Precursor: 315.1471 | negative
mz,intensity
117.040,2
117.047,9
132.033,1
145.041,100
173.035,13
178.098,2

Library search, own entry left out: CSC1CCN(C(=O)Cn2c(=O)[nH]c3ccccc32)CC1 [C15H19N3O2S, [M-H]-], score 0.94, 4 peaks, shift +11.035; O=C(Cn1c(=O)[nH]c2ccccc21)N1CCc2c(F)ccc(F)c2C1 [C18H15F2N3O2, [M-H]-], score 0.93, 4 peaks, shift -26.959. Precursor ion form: [M-H]-. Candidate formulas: C16H20N4O3 (+2.6 ppm), C15H25ClN2O3 (-3.1 ppm), C12H24F3N2O2P (+5.1 ppm), C11H20F4N4O2 (+6.8 ppm); 35 CHNOPSFCl formulas within 10 ppm. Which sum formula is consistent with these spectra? C16H20N4O3. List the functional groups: amide, benzene ring, pyrrolidine, imidazole. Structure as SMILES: CN(C)C(=O)C1CCCN1C(=O)Cn1c(=O)[nH]c2ccccc21. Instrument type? Bruker timsTOF Pro 2. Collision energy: 40 eV. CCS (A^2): 178.9.
